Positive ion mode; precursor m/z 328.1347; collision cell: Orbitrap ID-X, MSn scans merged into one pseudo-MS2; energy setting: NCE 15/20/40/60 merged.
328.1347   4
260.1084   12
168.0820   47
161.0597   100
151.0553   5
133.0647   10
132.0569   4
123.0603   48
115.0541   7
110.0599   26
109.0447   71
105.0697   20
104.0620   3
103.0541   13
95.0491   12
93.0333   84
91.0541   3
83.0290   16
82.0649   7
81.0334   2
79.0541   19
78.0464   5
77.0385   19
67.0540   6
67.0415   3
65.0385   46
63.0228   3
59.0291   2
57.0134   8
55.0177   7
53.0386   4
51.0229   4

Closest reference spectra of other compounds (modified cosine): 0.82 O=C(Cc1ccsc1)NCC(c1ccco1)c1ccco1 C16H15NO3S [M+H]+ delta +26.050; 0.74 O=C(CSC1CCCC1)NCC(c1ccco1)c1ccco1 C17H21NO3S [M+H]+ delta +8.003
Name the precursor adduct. [M+H]+
Which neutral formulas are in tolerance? C19H18FNO3 (+1.1 ppm), C12H24ClFN3O2P (-1.4 ppm), C16H23Cl2N3 (+1.6 ppm); 24 CHNOPSFCl formulas within 5 ppm
From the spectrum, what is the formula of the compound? C19H18FNO3
Annotated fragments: 168.0820 C9H11FNO+; 161.0597 C10H9O2+; 123.0603 C8H8F+; 109.0447 C7H6F+; 93.0333 C6H5O+
Structural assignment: O=C(CCc1ccccc1F)NCC(c1ccco1)c1ccco1
